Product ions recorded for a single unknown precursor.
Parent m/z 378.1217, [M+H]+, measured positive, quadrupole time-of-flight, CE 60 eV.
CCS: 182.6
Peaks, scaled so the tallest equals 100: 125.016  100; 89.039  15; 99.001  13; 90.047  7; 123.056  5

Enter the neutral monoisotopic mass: 377.1142
Report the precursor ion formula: C18H21ClN3O4+
Assigned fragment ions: 125.016 C7H6Cl+; 123.056 C6H7N2O+; 90.047 C7H6+; 89.039 C7H5+
Identify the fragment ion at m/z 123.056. C6H7N2O+
For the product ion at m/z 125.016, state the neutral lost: C11H15N3O4
Identify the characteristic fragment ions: 125.016 = chlorobenzyl
Neutral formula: C18H20ClN3O4
Rings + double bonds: 10
Present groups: carboxylic acid, amide, benzene ring, morpholine, pyrazole, aryl chloride
Which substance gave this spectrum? 4-{1-[(2-chlorophenyl)methyl]-3,5-dimethyl-1H-pyrazole-4-carbonyl}morpholine-2-carboxylic acid
Write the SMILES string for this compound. Cc1nn(Cc2ccccc2Cl)c(C)c1C(=O)N1CCOC(C(=O)O)C1
